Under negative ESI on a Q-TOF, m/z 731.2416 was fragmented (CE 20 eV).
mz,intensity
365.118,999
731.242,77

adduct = [2M-H]-
formula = C17H22N2O5S
precursor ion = C34H43N4O10S2-
